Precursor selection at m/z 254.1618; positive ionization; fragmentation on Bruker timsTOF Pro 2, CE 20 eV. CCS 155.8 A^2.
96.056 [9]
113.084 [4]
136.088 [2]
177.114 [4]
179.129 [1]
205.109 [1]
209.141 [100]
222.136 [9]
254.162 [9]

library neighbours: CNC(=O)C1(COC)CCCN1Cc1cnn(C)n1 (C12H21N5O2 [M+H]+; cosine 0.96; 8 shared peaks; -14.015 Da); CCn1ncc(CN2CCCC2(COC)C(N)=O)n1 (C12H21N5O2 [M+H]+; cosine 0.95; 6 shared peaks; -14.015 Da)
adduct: [M+H]+
formula: C11H19N5O2
rdbe: 5
smiles: O(C)CC1(C(N)=O)CCCN1Cc1cnn(C)n1
